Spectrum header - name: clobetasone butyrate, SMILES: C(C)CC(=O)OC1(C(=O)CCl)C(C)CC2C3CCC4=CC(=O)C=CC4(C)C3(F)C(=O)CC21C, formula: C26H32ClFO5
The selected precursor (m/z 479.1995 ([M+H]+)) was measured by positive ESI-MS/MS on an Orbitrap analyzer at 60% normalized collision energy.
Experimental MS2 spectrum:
Big peaks (>30%) at m/z 159.0800, 251.1425, 147.0799, 261.1266, 121.0644, 171.0802, 266.1658, 76.9784.
